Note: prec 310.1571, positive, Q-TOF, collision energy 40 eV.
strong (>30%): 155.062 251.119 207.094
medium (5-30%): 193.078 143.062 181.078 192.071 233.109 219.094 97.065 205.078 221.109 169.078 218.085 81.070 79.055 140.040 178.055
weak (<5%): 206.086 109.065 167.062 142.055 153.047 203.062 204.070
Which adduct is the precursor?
[M+H]+
Theoretical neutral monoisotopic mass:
309.1489
Candidate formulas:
C17H24ClNO2 (+0.9 ppm), C15H20FN3O3 (+3.1 ppm), C15H20F5N (-5.7 ppm); 29 CHNOPSFCl formulas within 10 ppm
Chemical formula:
C15H20FN3O3
Determine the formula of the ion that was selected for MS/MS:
C15H21FN3O3+
Major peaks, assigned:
251.119 C13H16FN2O2+, 207.094 C11H12FN2O+, 155.062 C7H8FN2O+
Degree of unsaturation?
7
Please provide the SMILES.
O1CCC2(C(=O)NC)CN(c3nc(OC)ccc3F)CC2C1
